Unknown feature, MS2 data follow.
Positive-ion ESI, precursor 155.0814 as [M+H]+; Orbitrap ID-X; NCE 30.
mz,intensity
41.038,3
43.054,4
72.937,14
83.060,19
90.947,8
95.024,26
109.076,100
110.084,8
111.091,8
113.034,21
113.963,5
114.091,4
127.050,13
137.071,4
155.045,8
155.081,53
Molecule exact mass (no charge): 154.0742
What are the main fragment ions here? 127.050 C5H7N2O2+, 113.034 C4H5N2O2+, 109.076 C6H9N2+, 95.024 C4H3N2O+, 83.060 C4H7N2+
Formula: C7H10N2O2
Elucidated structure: CC(C)n1cnc(C(=O)O)c1
